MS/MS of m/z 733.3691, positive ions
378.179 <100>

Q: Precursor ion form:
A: [2M+Na]+
Q: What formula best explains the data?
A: C20H25N3O3
Q: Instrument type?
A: Bruker timsTOF Pro 2
Q: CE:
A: 20 eV
Q: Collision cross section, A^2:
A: 264.0
